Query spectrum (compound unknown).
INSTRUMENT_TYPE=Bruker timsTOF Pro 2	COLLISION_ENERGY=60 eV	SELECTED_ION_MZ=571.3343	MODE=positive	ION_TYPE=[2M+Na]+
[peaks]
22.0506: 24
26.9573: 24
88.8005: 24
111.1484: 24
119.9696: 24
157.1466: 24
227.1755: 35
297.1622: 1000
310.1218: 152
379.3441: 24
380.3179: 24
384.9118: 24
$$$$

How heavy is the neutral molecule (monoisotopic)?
274.1715
Parent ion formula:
C26H52N4NaO4S2+
Determine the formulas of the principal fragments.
227.1755 C12H23N2O2+
Propose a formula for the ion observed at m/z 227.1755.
C12H23N2O2+
Deduce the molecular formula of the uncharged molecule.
C13H26N2O2S
From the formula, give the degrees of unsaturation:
2
Functional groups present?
urea; thioether; morpholine
What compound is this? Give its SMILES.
C(=O)(NC(CC)CSC)N1CCOC(C)(CC)C1
